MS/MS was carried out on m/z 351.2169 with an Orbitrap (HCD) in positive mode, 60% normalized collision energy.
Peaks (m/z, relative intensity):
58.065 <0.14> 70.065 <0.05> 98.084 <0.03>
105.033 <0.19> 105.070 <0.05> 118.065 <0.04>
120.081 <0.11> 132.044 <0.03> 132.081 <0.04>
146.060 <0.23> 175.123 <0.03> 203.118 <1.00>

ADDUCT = [M+H]+
FORMULA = C21H26N4O
FRAGMENTS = 203.118 C12H15N2O+; 146.060 C9H8NO+; 132.081 C9H10N+; 120.081 C8H10N+; 105.070 C8H9+; 105.033 C7H5O+; 70.065 C4H8N+; 58.065 C3H8N+
DIAGNOSTIC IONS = 105.033 = benzoyl
SMILES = CN1CCN(c2ccc(C(=O)Nc3ccc(C4CC4N)cc3)cc2)CC1
